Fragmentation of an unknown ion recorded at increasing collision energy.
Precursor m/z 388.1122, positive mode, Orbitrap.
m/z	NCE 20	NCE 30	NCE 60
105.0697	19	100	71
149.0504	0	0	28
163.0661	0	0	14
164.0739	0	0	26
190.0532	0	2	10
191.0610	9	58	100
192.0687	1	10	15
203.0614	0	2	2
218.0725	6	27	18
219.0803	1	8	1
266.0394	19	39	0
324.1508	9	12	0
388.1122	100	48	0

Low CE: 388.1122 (C19H19FN3O3S+) most intense. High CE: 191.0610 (C10H8FN2O+) most intense.
adduct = [M+H]+
fragments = 266.0394 C11H9FN3O2S+; 218.0725 C11H9FN3O+; 191.0610 C10H8FN2O+; 163.0661 C9H8FN2+; 149.0504 C8H6FN2+; 105.0697 C8H9+
formula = C19H18FN3O3S
smiles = Cc1cccc(CS(=O)(=O)N2CCc3nc4ccc(F)cn4c(=O)c3C2)c1
